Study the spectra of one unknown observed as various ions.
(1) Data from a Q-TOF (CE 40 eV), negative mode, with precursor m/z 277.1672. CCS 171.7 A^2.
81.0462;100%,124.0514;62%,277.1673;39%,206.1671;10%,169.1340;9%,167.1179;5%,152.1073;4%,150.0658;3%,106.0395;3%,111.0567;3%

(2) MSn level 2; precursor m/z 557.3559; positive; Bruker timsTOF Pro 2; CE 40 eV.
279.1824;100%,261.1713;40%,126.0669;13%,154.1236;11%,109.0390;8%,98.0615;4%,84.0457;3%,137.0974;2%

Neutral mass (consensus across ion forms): 278.1745 from 277.1672 as [M-H]-, 278.1743 from 557.3559 as [2M+H]+
- Formula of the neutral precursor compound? C14H22N4O2
- Which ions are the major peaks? from the [2M+H]+ precursor, 279.1824 C14H23N4O2+; 261.1713 C14H21N4O+; 154.1236 C9H16NO+; 126.0669 C5H8N3O+; 109.0390 C5H5N2O+
- Predicted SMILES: n1[nH]cc(C)c1C(=O)NC1CCC(=O)NC1C(C)(C)C
- Name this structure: N-[(2S,3R)-2-tert-butyl-6-oxopiperidin-3-yl]-4-methyl-1H-pyrazole-3-carboxamide
